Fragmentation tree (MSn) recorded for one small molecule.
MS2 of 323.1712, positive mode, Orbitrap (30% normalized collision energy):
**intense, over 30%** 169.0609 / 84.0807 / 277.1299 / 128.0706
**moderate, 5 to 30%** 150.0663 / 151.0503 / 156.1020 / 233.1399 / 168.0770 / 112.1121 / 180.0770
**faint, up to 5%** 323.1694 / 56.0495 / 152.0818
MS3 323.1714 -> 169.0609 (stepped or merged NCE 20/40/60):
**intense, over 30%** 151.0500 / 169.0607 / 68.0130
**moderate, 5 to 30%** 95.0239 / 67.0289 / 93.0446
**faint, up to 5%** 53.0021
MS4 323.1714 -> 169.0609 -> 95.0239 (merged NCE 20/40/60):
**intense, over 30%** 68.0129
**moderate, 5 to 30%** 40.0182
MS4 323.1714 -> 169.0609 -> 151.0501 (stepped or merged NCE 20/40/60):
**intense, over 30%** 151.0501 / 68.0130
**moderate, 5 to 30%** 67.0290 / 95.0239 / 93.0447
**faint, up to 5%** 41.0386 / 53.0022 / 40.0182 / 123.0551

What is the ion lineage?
C15H23N4O4+ -(C8H14N2O)-> C7H9N2O3+ -(C3H6O2)-> C4H3N2O+
C15H23N4O4+ -(C8H14N2O)-> C7H9N2O3+ -(H2O)-> C7H7N2O2+
Which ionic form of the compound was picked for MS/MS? [M+H]+. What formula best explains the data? C15H22N4O4. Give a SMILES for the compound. CCOC(=O)N1CCC(NC(=O)c2cc3n(n2)CCCO3)CC1.
